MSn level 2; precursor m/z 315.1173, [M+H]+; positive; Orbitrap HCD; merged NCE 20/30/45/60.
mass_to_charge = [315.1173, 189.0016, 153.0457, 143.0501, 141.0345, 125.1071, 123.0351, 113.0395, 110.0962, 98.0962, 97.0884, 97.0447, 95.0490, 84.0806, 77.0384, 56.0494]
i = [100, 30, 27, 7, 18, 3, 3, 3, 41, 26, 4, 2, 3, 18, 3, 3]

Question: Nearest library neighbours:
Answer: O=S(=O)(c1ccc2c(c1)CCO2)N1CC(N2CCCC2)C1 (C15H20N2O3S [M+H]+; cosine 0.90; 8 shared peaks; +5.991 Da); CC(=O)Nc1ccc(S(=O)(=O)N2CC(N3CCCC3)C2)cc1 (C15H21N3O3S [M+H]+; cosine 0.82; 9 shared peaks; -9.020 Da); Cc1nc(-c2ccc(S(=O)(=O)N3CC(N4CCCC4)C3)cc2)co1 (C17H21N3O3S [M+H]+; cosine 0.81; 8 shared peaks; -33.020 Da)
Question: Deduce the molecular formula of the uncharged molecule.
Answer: C14H19FN2O3S
Question: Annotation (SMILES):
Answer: c1cc(S(=O)(=O)N2CC(N3CCCC3)C2)cc(F)c1OC
